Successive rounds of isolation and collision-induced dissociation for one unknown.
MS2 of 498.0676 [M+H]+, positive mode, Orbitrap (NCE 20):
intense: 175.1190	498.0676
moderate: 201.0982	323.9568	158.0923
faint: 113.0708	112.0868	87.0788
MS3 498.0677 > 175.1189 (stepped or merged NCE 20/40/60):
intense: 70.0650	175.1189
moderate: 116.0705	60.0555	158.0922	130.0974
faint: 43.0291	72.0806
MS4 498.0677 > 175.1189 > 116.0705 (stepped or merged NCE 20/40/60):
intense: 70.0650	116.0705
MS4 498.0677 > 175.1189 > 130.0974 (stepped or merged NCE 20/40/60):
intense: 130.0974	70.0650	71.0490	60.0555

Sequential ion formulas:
C17H20N7O5S3+ -(C11H5N3O3S3)-> C6H15N4O2+ -(CH5N3)-> C5H10NO2+
C17H20N7O5S3+ -(C11H5N3O3S3)-> C6H15N4O2+ -(CH3NO)-> C5H12N3O+
What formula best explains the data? C17H19N7O5S3. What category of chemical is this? Carboxylic acids and derivatives / Amino acids, peptides, and analogues. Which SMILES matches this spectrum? NC(N)=NCCCC(NC(=O)c1sccc1NS(=O)(=O)c1cccc2nsnc12)C(=O)O.
